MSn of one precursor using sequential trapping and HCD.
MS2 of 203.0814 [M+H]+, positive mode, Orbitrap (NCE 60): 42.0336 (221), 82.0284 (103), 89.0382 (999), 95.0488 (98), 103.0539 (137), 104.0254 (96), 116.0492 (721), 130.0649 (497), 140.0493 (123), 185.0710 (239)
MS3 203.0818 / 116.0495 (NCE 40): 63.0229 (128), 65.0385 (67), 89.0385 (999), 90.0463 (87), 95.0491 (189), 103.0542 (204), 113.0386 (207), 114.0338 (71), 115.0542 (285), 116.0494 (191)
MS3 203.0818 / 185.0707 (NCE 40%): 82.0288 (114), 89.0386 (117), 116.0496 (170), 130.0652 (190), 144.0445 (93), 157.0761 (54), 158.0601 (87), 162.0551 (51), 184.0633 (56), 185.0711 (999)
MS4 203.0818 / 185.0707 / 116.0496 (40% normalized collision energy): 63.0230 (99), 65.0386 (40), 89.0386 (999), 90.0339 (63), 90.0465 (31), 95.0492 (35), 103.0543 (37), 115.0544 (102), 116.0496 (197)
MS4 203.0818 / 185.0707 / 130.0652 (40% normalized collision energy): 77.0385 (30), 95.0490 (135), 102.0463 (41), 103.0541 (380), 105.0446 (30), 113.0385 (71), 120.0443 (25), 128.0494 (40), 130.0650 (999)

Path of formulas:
C11H11N2O2+, minus H2O gives C11H9N2O+, minus C2HNO gives C9H8N+
FORMULA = C11H10N2O2
SMILES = Cc1ccn(-c2ccccc2C(=O)O)n1
